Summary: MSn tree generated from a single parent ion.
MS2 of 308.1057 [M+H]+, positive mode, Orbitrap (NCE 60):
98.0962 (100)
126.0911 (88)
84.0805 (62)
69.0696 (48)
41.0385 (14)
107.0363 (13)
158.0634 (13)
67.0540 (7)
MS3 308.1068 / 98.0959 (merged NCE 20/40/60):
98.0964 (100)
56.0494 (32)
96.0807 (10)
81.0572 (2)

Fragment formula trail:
C14H18N3O3S+, minus C8H6N2O3S gives C6H12N+
FORMULA	C14H17N3O3S
SMILES	Cc1occc1-c1nnc(SCC2CCCN(C)C2=O)o1
